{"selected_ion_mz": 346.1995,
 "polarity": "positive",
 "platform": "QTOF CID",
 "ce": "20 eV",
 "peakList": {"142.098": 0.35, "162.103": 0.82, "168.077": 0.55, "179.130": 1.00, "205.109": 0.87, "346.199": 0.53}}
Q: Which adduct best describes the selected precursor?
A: [M+H]+
Q: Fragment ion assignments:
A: 205.109 C10H13N4O+; 179.130 C9H15N4+; 168.077 C7H10N3O2+; 162.103 C9H12N3+; 142.098 C6H12N3O+
Q: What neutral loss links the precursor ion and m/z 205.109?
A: C6H11N3O
Q: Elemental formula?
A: C16H23N7O2
Q: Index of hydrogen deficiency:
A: 9
Q: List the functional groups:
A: methoxy, aniline nitrogen, urea, piperidine, pyrazole, pyrimidine
Q: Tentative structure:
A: COCCn1cc(NC(=O)NC2CCCN(c3ncccn3)C2)cn1
